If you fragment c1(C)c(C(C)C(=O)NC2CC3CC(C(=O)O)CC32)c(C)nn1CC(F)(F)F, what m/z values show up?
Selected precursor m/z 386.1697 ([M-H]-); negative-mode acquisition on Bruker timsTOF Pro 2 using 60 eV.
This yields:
**>30%** 192.114 [C10H14N3O-],161.072 [C9H9N2O-],149.072 [C8H9N2O-],147.056 [C8H7N2O-],124.057,121.077 [C7H9N2-],91.055 [C7H7-]
**5-30%** 234.106,234.102,211.068,165.082 [C9H10FN2-],163.088 [C9H11N2O-],163.068,154.086 [C8H12NO2-],150.033,148.065,143.059,136.076 [C8H10NO-],120.045 [C7H6NO-],78.035 [C5H4N-]
Ion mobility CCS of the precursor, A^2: 185.6
